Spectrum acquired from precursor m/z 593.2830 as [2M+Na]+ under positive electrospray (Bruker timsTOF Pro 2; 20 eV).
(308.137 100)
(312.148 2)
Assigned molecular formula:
C16H19N3O2
